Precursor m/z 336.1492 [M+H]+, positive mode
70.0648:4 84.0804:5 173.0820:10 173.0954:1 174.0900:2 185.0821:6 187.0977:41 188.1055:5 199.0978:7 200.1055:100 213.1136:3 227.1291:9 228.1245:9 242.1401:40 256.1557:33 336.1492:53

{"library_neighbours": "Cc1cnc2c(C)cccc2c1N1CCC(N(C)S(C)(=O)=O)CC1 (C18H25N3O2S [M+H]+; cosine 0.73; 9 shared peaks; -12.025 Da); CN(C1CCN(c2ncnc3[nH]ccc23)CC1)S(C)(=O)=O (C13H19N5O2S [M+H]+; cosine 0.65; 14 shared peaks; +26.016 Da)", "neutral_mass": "335.1416", "formula": "C15H21N5O2S", "smiles": "Cc1nc(N2CCC(N(C)S(C)(=O)=O)CC2)c2ccncc2n1", "instrument": "Orbitrap ID-X", "collision_energy": "NCE 45%"}
